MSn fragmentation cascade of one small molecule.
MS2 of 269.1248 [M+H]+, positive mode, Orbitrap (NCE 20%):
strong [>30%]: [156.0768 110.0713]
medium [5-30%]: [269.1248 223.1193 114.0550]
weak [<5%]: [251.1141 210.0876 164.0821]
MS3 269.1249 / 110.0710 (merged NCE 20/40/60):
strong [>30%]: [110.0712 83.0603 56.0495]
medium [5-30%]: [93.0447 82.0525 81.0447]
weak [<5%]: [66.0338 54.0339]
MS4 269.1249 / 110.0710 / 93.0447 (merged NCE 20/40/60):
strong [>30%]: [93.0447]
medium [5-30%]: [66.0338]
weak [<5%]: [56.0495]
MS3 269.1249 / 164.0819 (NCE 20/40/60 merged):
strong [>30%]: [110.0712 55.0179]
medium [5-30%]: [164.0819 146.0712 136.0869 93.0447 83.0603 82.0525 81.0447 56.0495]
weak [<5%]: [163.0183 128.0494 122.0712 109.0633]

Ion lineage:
C11H17N4O4+, minus C6H9NO4 gives C5H8N3+, minus H3N gives C5H5N2+
C11H17N4O4+, minus C3H7NO3 gives C8H10N3O+
1. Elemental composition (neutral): C11H16N4O4
2. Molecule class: Hybrid peptides
3. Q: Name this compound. Acetylcarnosine
4. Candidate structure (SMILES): CC(=O)NCCC(=O)NC(Cc1cnc[nH]1)C(=O)O
